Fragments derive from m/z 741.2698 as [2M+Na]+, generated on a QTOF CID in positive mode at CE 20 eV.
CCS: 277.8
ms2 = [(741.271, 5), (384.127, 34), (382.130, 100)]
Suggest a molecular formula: C19H22ClN3O2
